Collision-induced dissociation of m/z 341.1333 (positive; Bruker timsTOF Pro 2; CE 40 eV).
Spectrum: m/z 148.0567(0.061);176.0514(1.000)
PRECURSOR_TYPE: [M+H]+. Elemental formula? C16H21FN2O3S. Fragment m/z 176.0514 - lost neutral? C6H15NO2S. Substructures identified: amide; sulfone; benzene ring; indole; aryl fluoride. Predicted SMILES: CCS(=O)(=O)CC(C)N(C)C(=O)c1cn(C)c2ccc(F)cc12. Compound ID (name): N-[1-(ethanesulfonyl)propan-2-yl]-5-fluoro-N,1-dimethyl-1H-indole-3-carboxamide.
